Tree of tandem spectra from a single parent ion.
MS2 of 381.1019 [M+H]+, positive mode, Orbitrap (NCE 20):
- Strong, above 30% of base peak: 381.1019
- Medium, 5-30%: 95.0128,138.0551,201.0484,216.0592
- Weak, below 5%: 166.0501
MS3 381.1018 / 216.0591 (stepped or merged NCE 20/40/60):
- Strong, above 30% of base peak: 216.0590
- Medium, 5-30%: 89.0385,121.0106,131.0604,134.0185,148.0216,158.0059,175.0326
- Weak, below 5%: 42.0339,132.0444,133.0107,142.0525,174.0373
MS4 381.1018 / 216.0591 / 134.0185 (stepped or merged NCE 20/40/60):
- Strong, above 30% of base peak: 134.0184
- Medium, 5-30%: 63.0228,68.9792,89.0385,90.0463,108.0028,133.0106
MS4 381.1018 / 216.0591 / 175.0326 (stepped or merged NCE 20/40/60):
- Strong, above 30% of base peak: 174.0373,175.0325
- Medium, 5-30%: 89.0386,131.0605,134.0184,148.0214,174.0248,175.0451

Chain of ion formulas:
C19H17N4O3S+, minus C8H7NO3 gives C11H10N3S+, minus C2H3N gives C9H7N2S+
Q: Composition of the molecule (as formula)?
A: C19H16N4O3S
Q: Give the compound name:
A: N-(1-{3-[4-(2-METHYL-1,3-THIAZOL-4-YL)PHENYL]-1,2,4-OXADIAZOL-5-YL}ETHYL)FURAN-2-CARBOXAMIDE
Q: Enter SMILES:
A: Cc1nc(-c2ccc(-c3noc(C(C)NC(=O)c4ccco4)n3)cc2)cs1
